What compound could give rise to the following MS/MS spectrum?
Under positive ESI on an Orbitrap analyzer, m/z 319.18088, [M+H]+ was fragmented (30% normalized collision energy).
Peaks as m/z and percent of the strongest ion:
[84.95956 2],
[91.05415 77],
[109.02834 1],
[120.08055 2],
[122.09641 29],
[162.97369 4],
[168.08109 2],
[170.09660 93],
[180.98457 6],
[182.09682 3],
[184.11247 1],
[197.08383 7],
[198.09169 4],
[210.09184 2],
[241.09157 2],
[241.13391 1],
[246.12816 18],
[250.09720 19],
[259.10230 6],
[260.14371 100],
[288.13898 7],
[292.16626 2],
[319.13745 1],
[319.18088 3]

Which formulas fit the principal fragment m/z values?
288.13898 C20H18NO+, 198.09169 C13H12NO+, 197.08383 C13H11NO+, 170.09660 C12H12N+, 122.09641 C8H12N+, 91.05415 C7H7+
Which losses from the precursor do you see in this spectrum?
CH5N (methylamine) to 288.13898
Formula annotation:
C21H22N2O
How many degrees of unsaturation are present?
12
Functional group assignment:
amide, benzene ring
Resolved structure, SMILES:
Cc1ccc(-n2cccc2CC(=O)N(C)Cc2ccccc2)cc1
Which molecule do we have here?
N-benzyl-N-methyl-2-[1-(4-methylphenyl)-1H-pyrrol-2-yl]acetamide
